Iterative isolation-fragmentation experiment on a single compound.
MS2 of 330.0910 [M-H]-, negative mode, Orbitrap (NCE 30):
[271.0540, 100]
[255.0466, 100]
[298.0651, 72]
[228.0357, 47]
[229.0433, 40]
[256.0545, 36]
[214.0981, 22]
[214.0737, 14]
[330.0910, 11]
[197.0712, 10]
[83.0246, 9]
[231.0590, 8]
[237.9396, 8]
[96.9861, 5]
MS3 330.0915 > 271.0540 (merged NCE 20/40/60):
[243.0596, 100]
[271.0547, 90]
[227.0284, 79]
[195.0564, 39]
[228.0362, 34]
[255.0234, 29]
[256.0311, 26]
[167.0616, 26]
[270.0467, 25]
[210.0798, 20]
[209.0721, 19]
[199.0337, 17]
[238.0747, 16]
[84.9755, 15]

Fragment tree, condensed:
C16H16N3O3S- -(C2H5NO)-> C14H11N2O2S-
Formula: C16H17N3O3S
Smiles: COc1cccc2c1N(C(=O)c1csc(NC(C)=O)n1)CCC2
